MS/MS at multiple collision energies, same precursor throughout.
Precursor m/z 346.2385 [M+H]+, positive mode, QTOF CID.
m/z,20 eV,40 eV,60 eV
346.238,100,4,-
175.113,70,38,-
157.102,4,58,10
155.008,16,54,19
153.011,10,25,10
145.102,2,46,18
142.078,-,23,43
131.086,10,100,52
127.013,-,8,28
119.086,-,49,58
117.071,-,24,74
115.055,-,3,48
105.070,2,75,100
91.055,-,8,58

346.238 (C21H32NO3+) is most intense at low collision energy but is overtaken by 105.070 (C8H9+) at high collision energy.
fragments: 175.113 C12H15O+; 157.102 C12H13+; 145.102 C11H13+; 142.078 C11H10+; 131.086 C10H11+; 119.086 C9H11+; 117.071 C9H9+; 115.055 C9H7+
formula: C21H31NO3
smiles: Cc1ccccc1C1(C(=O)N2CCC(O)CC(C)(C)C2)CCOCC1
